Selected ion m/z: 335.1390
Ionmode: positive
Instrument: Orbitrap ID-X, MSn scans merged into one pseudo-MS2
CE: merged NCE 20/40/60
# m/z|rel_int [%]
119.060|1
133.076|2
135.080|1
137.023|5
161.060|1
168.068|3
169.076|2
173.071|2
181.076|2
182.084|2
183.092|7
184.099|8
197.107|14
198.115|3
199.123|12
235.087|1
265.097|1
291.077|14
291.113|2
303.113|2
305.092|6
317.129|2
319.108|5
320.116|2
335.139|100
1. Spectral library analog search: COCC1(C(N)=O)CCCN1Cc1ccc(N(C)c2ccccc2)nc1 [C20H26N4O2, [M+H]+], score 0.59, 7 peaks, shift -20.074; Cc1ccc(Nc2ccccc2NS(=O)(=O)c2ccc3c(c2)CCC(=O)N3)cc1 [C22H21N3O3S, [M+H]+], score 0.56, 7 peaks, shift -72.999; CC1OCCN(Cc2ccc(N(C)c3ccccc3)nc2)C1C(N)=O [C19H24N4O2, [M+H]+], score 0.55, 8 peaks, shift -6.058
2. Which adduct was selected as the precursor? [M+H]+
3. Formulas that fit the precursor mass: C20H18N2O3 (-0.1 ppm), C13H23F4O3P (-1.1 ppm), C14H19N6O2P (+3.0 ppm), C15H27ClN2S2 (+3.9 ppm); 30 CHNOPSFCl formulas within 5 ppm
4. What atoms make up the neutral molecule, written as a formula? C20H18N2O3
5. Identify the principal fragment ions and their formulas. 319.108 C19H15N2O3+, 305.092 C18H13N2O3+, 291.077 C17H11N2O3+
6. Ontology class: Organoheterocyclic compounds / Benzopyrans
7. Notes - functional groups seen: phenol, benzene ring, imidazole
8. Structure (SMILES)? CC(C)c1oc2cc(O)ccc2c(=O)c1-c1nc2ccccc2n1C
